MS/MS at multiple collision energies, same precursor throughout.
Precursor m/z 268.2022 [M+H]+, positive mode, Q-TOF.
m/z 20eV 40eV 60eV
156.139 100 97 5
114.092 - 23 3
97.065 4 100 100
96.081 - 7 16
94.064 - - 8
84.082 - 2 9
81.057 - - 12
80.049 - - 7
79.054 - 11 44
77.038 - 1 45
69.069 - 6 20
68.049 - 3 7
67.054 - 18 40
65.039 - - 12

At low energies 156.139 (C9H18NO+) dominates the spectrum; 97.065 (C6H9O+) does so at high energies.
Formula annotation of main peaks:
156.139 C9H18NO+, 114.092 C6H12NO+, 97.065 C6H9O+, 96.081 C6H10N+, 81.057 C5H7N+, 79.054 C6H7+, 77.038 C6H5+, 69.069 C5H9+
Molecular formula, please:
C14H25N3O2
Resolved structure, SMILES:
CC(C)NC(c1nc(C(C)C)no1)C1CCOCC1
